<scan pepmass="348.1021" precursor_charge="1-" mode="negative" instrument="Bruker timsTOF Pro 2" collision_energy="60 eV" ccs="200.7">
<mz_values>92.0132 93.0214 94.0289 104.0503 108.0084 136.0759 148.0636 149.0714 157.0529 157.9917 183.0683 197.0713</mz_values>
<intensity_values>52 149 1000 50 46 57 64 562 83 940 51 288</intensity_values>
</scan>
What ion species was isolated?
[M-H]-
What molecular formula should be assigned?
C16H19N3O4S
Identify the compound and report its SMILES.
CC(C)Oc1ccc(S(=O)(=O)Nc2ccc(CC(N)=O)cc2)cn1
